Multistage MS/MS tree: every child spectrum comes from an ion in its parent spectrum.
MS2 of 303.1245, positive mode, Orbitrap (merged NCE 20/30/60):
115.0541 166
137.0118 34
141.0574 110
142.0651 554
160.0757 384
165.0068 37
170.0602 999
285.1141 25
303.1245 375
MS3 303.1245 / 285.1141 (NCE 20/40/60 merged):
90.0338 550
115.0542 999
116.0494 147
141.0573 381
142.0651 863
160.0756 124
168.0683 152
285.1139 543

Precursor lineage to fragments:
C18H15N4O+, minus H2O gives C18H13N4+
adduct: [M+H]+
formula: C18H14N4O
name: MKI-1
smiles: O=C(Nc1nc2ccccc2[nH]1)c1cccc(-n2cccc2)c1
